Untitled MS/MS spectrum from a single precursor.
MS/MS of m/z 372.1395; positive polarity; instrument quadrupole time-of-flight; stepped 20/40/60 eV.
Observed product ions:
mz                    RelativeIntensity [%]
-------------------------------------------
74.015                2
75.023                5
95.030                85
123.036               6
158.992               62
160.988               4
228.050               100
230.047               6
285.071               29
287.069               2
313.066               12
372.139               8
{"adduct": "[M+H]+", "precursor_ion": "C16H23FN3O4S+", "formula": "C16H22FN3O4S", "rdbe": "7", "smiles": "CCN(C)C(=O)CNC(=O)C1CCCN1S(=O)(=O)c1ccc(F)cc1"}
